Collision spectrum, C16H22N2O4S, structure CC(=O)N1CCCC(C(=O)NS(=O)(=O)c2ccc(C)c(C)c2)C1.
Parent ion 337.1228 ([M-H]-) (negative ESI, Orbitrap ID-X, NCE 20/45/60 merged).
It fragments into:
M/Z | abundance | Ion
----- | ----- | -----
337.123 | 100 | C16H21N2O4S-
295.112 | 22 | C14H19N2O3S-
184.043 | 13 | C8H10NO2S-
169.032 | 12 | C8H9O2S-
127.087 | 2 | C6H11N2O-
121.065 | 14 | 
120.081 | 5 | 
105.071 | 2 | C8H9-
84.045 | 9 | C4H6NO-
63.962 | 10 | O2S-
41.998 | 14 | CNO-
